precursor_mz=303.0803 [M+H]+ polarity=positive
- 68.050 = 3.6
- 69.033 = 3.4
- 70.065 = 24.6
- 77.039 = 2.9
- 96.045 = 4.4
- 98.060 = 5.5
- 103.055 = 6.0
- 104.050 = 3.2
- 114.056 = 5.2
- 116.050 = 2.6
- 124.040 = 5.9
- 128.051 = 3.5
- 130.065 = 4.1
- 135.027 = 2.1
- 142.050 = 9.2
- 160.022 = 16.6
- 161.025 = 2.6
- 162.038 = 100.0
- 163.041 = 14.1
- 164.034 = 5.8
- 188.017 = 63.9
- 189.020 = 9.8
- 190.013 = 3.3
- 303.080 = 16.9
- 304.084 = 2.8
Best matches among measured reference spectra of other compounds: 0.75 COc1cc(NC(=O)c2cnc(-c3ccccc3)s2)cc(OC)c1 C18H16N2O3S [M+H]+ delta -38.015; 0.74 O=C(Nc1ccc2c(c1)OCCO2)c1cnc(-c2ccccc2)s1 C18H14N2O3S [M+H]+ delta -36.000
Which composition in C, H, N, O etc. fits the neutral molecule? C15H14N2O3S
Annotate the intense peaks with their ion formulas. 188.017 C10H6NOS+, 162.038 C9H8NS+, 70.065 C4H8N+
What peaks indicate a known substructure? 77.039 = phenyl, 70.065 = pyrrolinium (proline/pyrrolidine immonium)
Report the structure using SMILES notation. O=C(O)C1CCN(C(=O)c2cc(-c3ccccc3)ns2)C1
Instrument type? Bruker timsTOF Pro 2
Energy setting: 40 eV
Collision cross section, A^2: 171.2
